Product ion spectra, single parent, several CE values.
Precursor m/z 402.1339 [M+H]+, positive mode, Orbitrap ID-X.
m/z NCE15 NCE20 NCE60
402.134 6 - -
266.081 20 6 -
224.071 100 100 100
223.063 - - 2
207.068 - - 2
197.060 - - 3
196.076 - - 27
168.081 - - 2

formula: C24H19NO5
smiles: CC(=O)Oc1ccc(C2(c3ccc(OC(C)=O)cc3)C(=O)Nc3ccccc32)cc1
name: Oxyphenisatin acetate
